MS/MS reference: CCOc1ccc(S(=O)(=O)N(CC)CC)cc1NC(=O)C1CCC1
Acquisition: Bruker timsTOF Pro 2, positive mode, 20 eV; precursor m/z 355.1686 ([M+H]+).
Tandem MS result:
INTENSE (above 30% of base peak) at m/z 218.118 / 273.127 / 282.080 / 355.169.
MODERATE (5-30%) at m/z 72.081 / 83.049 / 136.076 / 190.087 / 200.038 / 284.077.
FAINT (below 5%) at m/z 103.076 / 246.123.
